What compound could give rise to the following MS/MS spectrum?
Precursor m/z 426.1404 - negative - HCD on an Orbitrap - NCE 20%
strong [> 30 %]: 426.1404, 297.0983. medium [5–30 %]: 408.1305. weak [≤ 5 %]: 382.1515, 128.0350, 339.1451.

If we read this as [M-H]-, the neutral should be 426.1404 + 1.0073 = 427.1477 Da.
Formula: C20H21N5O6, -3.5 ppm, RDBE 13 (one of 85 candidates at 5 ppm).
Top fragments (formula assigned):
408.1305 C20H18N5O5-, loss of water (H2O)
382.1515 C19H20N5O4-, loss of carbon dioxide (CO2)
128.0350 C5H6NO3-, loss of C15H14N4O3
Taken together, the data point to Pemetrexed (disodium hemipenta (C20H21N5O6; NC1=NC(=O)C2C(CCc3ccc(C(=O)NC(CCC(=O)O)C(=O)O)cc3)=CN=C2N1).
